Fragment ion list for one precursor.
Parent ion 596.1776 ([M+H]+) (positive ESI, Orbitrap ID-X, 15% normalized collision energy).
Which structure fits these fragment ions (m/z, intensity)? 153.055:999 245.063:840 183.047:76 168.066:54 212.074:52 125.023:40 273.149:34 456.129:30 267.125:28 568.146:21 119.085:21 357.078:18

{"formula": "C31H33NO7S2", "smiles": "CCOC(=O)c1ccc(CN(Cc2ccc(-c3cccc(S(C)(=O)=O)c3)cc2)S(=O)(=O)c2c(C)cc(C)cc2C)o1"}
